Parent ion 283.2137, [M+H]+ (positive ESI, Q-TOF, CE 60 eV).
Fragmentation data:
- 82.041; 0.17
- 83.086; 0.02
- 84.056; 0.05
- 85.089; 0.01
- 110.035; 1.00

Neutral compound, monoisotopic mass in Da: 282.2056. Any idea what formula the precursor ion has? C14H27N4O2+. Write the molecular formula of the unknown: C14H26N4O2. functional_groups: alcohol; urea; pyrazole. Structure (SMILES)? CC(C)Cn1cc(NC(=O)NC(CO)C(C)(C)C)cn1.
